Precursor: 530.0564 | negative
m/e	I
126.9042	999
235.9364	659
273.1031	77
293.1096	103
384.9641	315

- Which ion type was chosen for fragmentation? [M-H]-
- Mass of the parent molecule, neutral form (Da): 531.0631
- Write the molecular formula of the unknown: C21H21F3IN3O2
- Index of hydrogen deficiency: 11
- Chemical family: Benzenoids > Benzene and substituted derivatives > Benzoic acids and derivatives
- Which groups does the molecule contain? amide; alcohol; secondary amine; aniline nitrogen; benzene ring; piperidine; aryl fluoride
- SMILES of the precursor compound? Fc1c(F)ccc(C(=O)N2CC(O)(C3CCCCN3)C2)c1Nc1ccc(I)cc1F
- What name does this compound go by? Cobimetinib
- Instrument: Orbitrap ID-X
- Collision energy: 30% (normalized)
